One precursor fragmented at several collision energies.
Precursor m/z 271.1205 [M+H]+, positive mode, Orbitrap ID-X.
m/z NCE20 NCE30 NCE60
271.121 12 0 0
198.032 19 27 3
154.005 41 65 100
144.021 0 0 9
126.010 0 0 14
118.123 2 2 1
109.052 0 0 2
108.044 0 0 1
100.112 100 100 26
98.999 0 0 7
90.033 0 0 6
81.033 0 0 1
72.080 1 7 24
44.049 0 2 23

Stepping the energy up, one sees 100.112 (C6H14N+) lose its lead to 154.005 (C7H5ClNO+).
{"fragments": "198.032 C9H9ClNO2+, 154.005 C7H5ClNO+, 126.010 C6H5ClN+, 100.112 C6H14N+, 72.080 C4H10N+, 44.049 C2H6N+", "formula": "C13H19ClN2O2", "class": "Benzene and substituted derivatives / Benzoic acids and derivatives", "smiles": "O(CCN(CC)CC)C(=O)c1ccc(N)cc1Cl", "name": "Chloroprocaine"}
